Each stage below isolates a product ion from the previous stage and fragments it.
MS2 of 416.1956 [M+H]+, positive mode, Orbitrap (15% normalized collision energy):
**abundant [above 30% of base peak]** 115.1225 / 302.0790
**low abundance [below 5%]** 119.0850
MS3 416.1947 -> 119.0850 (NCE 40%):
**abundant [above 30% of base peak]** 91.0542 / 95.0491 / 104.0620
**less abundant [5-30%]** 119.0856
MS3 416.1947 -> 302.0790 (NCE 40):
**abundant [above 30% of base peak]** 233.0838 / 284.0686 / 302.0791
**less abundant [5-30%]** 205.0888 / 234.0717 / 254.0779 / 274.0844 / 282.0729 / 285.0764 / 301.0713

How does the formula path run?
C23H25F3N3O+ -(C6H14N2)-> C17H11F3NO+
1. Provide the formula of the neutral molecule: C23H24F3N3O
2. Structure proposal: CCN1CCN(C(c2ccc(C(F)(F)F)cc2)c2ccc3cccnc3c2O)CC1
